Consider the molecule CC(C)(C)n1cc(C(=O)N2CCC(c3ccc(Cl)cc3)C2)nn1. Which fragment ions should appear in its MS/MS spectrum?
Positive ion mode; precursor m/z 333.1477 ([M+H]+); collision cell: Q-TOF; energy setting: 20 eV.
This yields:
> 70.030 : 5.3 <C3H4NO+>
> 126.093 : 2.5
> 165.047 : 4.6 <C10H10Cl+>
> 180.022 : 3.8 <C9H7ClNO+>
> 180.058 : 93.1 <C10H11ClN+>
> 204.058 : 15.2
> 208.053 : 2.1 <C11H11ClNO+>
> 221.084 : 2.3
> 232.054 : 5.1
> 249.080 : 27.5
> 277.086 : 100.0 <C13H14ClN4O+>
> 333.149 : 14.7 <C17H22ClN4O+>
